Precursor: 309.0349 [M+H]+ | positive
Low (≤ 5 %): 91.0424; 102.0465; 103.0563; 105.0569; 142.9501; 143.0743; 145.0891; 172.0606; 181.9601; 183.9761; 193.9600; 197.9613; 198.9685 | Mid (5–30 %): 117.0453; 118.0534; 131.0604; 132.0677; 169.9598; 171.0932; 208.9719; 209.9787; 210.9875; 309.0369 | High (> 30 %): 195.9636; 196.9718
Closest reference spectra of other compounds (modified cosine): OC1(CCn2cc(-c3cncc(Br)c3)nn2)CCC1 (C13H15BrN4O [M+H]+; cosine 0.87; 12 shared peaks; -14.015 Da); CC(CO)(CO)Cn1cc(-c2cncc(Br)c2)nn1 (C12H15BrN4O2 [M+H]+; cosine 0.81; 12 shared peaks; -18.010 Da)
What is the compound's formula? C12H13BrN4O
Assign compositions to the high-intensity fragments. 118.0534 C7H6N2+; 117.0453 C7H5N2+
Substructures: pyridine, aryl bromide
Assigned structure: c1ncc(-c2cn(CC3CCOC3)nn2)cc1Br
Instrument: Bruker timsTOF Pro 2
Which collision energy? 40 eV
Collision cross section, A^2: 167.3
